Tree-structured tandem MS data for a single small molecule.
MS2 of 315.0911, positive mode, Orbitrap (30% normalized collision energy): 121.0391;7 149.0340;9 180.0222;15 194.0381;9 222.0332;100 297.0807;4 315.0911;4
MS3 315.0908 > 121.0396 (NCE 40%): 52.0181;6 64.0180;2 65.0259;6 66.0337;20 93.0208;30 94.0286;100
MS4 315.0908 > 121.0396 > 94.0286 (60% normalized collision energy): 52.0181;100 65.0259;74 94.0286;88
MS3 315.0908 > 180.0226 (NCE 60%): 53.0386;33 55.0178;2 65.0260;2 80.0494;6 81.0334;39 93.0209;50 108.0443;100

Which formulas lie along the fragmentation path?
C15H15N4O2S+ -(C8H9NO)-> C7H6N3OS+
Adduct: [M+H]+
Formula: C15H14N4O2S
Smiles: c1ccccc1NC(=O)CSc1nnc(-c2ccco2)n1C
